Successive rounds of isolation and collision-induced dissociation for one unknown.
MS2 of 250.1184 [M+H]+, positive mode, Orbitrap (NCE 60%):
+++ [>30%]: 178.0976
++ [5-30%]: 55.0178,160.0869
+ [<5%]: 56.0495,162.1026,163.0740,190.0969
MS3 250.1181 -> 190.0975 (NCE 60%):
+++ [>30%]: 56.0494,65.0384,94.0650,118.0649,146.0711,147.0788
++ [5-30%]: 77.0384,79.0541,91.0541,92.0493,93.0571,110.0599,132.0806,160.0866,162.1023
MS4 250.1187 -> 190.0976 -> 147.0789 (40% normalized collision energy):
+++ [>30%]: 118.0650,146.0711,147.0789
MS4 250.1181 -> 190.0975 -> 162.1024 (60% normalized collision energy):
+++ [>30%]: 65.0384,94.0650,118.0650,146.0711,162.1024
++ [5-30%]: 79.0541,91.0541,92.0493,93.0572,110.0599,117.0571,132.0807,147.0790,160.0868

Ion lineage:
C12H16N3O3+ -(C2H4O2)-> C10H12N3O+ -(C2H3O)-> C8H9N3+
C12H16N3O3+ -(C2H4O2)-> C10H12N3O+ -(CO)-> C9H12N3+
Deduce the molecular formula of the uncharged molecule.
C12H15N3O3
2D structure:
Cc1cc(=O)n(CCC(=O)O)c2nn(C)c(C)c12
